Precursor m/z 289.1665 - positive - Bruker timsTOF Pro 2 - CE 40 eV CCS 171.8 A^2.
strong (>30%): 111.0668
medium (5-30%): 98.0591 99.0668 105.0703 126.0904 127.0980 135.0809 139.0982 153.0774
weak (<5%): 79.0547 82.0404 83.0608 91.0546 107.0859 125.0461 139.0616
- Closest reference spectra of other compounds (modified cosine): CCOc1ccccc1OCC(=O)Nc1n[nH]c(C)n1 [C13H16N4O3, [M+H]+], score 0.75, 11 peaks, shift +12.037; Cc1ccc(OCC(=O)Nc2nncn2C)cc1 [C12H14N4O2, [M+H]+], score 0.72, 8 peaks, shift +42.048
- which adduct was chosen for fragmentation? [M+H]+
- What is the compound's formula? C15H20N4O2
- For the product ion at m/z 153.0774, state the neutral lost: C9H12O
- Putative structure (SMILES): CCn1nc(C)nc1NC(=O)COc1ccc(C)c(C)c1
